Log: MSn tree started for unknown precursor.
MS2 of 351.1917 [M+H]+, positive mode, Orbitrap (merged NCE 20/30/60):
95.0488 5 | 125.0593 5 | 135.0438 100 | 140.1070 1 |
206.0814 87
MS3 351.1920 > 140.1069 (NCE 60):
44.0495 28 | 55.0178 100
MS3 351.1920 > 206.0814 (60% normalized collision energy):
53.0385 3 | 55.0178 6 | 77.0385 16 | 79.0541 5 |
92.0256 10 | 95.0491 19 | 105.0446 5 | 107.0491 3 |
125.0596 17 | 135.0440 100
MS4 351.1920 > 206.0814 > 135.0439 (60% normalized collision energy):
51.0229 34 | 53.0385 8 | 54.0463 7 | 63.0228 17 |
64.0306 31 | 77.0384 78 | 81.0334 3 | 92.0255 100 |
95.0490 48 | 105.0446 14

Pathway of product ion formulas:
C18H27N2O5+ -(C10H13NO4)-> C8H14NO+
C18H27N2O5+ -(C7H15NO2)-> C11H12NO3+ -(C3H5NO)-> C8H7O2+
Formula	C18H26N2O5
Smiles	COC(=O)C(CC(C)C)NC(=O)CCNC(=O)c1ccc(OC)cc1
